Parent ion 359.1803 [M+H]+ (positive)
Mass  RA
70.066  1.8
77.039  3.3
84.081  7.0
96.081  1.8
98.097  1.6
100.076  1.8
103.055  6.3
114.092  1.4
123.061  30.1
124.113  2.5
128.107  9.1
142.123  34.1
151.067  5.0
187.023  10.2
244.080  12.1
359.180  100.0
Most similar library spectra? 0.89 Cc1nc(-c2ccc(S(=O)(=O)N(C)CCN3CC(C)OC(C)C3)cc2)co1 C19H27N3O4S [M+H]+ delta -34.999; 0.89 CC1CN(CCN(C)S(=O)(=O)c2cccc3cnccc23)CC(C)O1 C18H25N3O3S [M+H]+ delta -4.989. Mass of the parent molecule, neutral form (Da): 358.1726. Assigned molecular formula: C17H27FN2O3S. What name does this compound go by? N-{2-[(2R,6S)-2,6-dimethylmorpholin-4-yl]ethyl}-4-fluoro-N,3,5-trimethylbenzene-1-sulfonamide. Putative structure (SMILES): C1C(C)OC(C)CN1CCN(C)S(=O)(=O)c1cc(C)c(F)c(C)c1. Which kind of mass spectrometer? Bruker timsTOF Pro 2. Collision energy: 20/40/60 eV combined. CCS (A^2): 186.2.
